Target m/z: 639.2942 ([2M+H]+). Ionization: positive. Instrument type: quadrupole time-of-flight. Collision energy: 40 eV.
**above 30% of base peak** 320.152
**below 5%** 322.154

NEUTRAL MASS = 319.1433
FORMULA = C18H17N5O
